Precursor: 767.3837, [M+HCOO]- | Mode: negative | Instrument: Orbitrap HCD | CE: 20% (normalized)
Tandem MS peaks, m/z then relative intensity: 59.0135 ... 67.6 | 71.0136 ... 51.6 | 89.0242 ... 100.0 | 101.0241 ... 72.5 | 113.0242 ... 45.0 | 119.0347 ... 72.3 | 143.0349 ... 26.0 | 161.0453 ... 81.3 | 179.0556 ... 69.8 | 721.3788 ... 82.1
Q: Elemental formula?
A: C38H58O13
Q: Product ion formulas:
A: 721.3788 C38H57O13-, 161.0453 C6H9O5-, 89.0242 C3H5O3-
Q: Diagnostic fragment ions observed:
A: 113.0242 = hexuronic-acid or hexose ring fragment; 59.0135 = acetate or sugar cross-ring ion
Q: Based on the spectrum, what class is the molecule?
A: Lipids and lipid-like molecules > Prenol lipids > Triterpenoids
Q: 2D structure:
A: CC(=O)OC1C(O)CC2(C)C(CCC3(C)C2CC=C2C4C5(CCC(COC6OC(CO)C(O)C(O)C6O)(OC5=O)C4(C)O)C(O)CC23C)C1(C)C
